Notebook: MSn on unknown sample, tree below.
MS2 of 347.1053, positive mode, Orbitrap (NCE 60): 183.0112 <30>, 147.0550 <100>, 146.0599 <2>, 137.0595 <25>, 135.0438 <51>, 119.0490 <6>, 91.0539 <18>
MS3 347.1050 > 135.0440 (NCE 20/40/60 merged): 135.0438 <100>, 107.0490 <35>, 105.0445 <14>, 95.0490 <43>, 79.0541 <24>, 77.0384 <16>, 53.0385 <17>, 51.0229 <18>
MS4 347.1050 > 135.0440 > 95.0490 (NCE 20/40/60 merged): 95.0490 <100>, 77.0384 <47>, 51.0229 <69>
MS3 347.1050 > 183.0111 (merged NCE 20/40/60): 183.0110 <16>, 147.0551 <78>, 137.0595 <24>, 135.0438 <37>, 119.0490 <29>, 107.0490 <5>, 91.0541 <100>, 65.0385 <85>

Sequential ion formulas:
C17H19N2O4S+ -(C9H12N2O)-> C8H7O3S+
adduct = [M+H]+
formula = C17H18N2O4S
smiles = Cc1cc(OC2CN(S(=O)(=O)c3ccc4c(c3)CCO4)C2)ccn1
